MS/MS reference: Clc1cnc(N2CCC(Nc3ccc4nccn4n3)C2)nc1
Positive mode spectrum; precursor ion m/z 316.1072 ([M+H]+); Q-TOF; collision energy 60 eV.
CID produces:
S (30-100%): [112.9905 [C4H2ClN2+],120.0561 [C6H6N3+],135.0671 [C6H7N4+],142.0172 [C5H5ClN3+],167.0250 [C7H6ClN3+],180.0334 [C8H7ClN3+],182.0486 [C8H9ClN3+]]
M (5-30%): [78.0347,81.0456 [C4H5N2+],93.0453,94.0406 [C4H4N3+],106.0531 [C6H6N2+],107.0484 [C5H5N3+],108.0561 [C5H6N3+],115.0063 [C4H4ClN2+],119.0604 [C7H7N2+],130.0173 [C4H5ClN3+],132.0565 [C7H6N3+],140.0015 [C5H3ClN3+],153.0220 [C7H6ClN2+]]
Ion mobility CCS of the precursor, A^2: 181.0
